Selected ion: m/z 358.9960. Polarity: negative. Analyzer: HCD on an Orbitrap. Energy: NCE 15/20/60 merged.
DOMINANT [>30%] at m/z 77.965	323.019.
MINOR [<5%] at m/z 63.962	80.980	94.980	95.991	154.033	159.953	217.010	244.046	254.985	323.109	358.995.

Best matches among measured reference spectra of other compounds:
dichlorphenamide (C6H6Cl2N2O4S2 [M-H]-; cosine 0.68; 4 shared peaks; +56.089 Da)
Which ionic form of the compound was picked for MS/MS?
[M+Cl]-
Formula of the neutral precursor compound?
C10H16N2O4S3
What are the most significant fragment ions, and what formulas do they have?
323.019 C10H15N2O4S3-; 244.046 C10H14NO2S2-; 80.980 C4HS-; 77.965 NO2S-; 63.962 O2S-
Identify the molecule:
dorzolamide
Compound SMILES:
CCNC1CC(C)S(=O)(=O)c2sc(S(N)(=O)=O)cc21
